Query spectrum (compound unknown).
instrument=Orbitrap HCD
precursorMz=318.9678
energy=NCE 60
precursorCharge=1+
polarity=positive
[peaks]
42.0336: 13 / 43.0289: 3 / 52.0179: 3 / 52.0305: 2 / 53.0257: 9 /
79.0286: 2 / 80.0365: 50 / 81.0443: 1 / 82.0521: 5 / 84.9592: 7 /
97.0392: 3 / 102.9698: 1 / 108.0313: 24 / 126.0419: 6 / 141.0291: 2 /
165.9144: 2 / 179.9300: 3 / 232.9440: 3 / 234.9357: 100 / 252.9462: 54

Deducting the [M+H]+ adduct from the precursor gives 318.9678 - 1.0073 = 317.9605 Da.
Elemental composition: C8H7IN4O2, -2.7 ppm, RDBE 7.
Fragments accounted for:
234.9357 C5H4IN2O+, loss of C3H4N2O
108.0313 C5H4N2O+, loss of C3H4IN2O
82.0521 C4H6N2+, loss of C4H2IN2O2
80.0365 C4H4N2+, loss of C4H4IN2O2
42.0336 C2H4N+, loss of C6H4IN3O2
Note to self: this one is Cn1cc(I)c(C(=O)Nc2ccon2)n1, C8H7IN4O2.
